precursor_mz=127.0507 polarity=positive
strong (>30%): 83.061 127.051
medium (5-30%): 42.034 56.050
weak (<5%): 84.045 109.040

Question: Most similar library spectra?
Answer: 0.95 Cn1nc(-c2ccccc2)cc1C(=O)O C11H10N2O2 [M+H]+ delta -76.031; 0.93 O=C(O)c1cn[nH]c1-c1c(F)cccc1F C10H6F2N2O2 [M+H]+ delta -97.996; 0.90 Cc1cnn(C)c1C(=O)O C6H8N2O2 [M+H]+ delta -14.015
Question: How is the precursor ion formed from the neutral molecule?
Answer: [M+H]+
Question: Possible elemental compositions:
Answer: C5H6N2O2 (+3.9 ppm)
Question: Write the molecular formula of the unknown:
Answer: C5H6N2O2
Question: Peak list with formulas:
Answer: 109.040 C5H5N2O+, 83.061 C4H7N2+
Question: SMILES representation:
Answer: Cc1[nH]ncc1C(=O)O
Question: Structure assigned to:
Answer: 3-Methyl-1H-pyrazole-4-carboxylic acid
Question: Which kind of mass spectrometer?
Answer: Orbitrap ID-X
Question: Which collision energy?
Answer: NCE 20
